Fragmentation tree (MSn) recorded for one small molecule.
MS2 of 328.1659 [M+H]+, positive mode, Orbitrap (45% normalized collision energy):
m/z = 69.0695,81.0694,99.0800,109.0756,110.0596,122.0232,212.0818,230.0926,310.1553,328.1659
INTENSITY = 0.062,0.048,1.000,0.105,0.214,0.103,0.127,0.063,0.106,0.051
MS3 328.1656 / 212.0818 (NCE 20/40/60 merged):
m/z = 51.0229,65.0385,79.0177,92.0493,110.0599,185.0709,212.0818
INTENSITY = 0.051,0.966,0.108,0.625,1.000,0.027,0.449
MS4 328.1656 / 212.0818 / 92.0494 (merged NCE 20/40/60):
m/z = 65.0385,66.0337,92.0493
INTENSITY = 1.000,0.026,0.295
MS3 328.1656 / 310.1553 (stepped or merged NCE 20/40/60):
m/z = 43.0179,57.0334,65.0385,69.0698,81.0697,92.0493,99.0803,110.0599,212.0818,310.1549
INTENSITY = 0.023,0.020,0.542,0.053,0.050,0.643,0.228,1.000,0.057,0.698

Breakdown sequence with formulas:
C18H22N3O3+, minus C6H12O2 gives C12H10N3O+, minus C6H4N2O gives C6H6N+
C18H22N3O3+, minus H2O gives C18H20N3O2+
Question: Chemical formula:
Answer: C18H21N3O3
Question: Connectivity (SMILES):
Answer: c1(OCC2CCOCC2)ccc(C(=O)Nc2cccc(C)n2)cn1
